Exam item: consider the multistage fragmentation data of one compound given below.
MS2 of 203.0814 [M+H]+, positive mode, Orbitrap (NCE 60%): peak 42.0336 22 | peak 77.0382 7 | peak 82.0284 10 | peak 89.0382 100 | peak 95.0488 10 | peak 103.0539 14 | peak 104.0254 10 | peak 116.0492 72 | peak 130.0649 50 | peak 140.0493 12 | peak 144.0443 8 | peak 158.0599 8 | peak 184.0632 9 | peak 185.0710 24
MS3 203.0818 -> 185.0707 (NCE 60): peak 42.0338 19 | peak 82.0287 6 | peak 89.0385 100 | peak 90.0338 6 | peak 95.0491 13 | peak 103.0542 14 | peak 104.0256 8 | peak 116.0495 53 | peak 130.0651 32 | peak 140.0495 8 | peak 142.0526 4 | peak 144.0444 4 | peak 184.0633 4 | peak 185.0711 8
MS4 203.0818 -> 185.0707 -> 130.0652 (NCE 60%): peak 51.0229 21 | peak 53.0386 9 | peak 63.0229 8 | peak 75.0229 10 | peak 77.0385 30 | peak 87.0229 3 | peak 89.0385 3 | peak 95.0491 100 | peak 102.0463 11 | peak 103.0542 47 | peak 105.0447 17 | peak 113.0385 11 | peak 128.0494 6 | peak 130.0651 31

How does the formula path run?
C11H11N2O2+ -(H2O)-> C11H9N2O+ -(C2HNO)-> C9H8N+
FORMULA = C11H10N2O2
SMILES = Cc1ccn(-c2ccccc2C(=O)O)n1
